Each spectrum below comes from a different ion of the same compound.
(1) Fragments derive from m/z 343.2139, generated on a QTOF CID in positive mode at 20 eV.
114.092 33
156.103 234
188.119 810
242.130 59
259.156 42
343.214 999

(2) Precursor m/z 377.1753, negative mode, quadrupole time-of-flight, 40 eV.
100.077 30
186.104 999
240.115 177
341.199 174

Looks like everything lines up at 342.2066 from 343.2139 as [M+H]+, 342.2059 from 377.1753 as [M+Cl]- neutral.
Neutral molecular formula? C19H26N4O2. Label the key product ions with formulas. from the [M+Cl]- precursor, 341.199 C19H25N4O2-; 186.104 C11H12N3-. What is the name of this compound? N-(2-{[3-(3,5-dimethyl-1H-pyrazol-1-yl)phenyl]carbamoyl}ethyl)-2,2-dimethylpropanamide. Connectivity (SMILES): Cc1cc(C)n(-c2cccc(NC(=O)CCNC(=O)C(C)(C)C)c2)n1.
